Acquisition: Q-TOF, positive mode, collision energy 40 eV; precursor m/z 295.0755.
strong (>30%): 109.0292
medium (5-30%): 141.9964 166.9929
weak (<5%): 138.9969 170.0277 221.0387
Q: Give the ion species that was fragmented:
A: [M+H]+
Q: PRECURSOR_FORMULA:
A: C13H15N2O4S+
Q: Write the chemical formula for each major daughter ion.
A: 166.9929 C6H3N2O2S+; 141.9964 C5H4NO2S+; 109.0292 C6H5O2+
Q: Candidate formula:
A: C13H14N2O4S
Q: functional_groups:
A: ester; amide; furan; thiazole
Q: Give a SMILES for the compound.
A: CCOC(=O)c1csc(CNC(=O)c2ccc(C)o2)n1
